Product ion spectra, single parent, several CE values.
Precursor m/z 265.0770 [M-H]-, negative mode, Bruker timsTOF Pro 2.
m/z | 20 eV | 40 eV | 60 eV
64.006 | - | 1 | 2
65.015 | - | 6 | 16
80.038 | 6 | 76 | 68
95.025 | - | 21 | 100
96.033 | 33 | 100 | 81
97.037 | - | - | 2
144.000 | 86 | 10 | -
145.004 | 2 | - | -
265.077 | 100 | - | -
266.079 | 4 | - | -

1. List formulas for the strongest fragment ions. 144.000 C4H4N2O2S-; 80.038 C4H4N2-; 65.015 C3HN2-
2. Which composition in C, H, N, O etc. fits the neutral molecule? C11H14N4O2S
3. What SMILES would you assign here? Cc1cccc(N(C)S(=O)(=O)c2cnc(C)[nH]2)n1
